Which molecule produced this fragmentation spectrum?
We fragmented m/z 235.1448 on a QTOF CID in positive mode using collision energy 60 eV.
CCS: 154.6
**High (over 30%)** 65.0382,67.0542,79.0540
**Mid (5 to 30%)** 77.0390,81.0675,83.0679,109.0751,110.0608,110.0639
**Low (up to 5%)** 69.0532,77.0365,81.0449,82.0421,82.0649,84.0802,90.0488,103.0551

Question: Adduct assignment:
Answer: [M+H-H2O]+
Question: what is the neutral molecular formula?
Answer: C13H20N2O3
Question: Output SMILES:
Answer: O=C(O)C(CNC(=O)N1CC2CC1C2)C1CCC1
